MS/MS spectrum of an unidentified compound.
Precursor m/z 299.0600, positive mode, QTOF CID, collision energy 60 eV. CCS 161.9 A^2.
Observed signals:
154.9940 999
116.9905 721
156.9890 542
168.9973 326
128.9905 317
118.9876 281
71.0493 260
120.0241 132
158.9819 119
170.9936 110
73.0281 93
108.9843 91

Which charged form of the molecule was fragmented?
[M+H]+
What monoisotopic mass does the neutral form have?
298.0520
Composition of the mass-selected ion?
C13H13ClFN2O3+
Key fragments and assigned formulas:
168.9973 C7H3ClFN2+, 128.9905 C6H3ClF+, 71.0493 C4H7O+
m/z 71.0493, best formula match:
C4H7O+
Identify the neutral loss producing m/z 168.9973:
C6H10O3
What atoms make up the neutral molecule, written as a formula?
C13H12ClFN2O3
Rings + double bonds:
8
Functional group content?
methoxy; benzene ring; aryl fluoride; aryl chloride
Tentative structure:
COC1(c2nnc(-c3ccc(F)cc3Cl)o2)CCOC1
